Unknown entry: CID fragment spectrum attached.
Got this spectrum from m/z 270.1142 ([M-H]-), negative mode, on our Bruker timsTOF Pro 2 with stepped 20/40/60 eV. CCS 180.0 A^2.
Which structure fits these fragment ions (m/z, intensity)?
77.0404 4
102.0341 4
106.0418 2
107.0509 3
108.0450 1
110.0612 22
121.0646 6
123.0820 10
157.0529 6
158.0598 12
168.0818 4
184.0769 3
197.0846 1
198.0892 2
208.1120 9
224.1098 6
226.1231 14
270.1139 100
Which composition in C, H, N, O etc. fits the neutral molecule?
C16H17NO3
Annotation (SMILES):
c1ccccc1C1(NC(=O)C23CC(C(=O)O)(C2)C3)CC1
